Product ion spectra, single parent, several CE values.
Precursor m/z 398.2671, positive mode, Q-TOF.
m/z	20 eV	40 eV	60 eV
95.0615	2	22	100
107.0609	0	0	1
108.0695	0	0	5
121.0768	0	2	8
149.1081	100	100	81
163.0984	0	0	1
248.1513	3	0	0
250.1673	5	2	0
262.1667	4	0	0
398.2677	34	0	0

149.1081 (C9H13N2+) dominates at low energy and 95.0615 (C5H7N2+) at high energy.
Determine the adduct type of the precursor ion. [M+H]+. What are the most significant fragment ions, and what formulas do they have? 149.1081 C9H13N2+; 95.0615 C5H7N2+. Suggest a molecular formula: C21H31N7O. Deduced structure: c1(C)nc(C(=O)NC)nc(N2CCC(NCc3cnn(C4CCC4)c3C)C2)c1C.
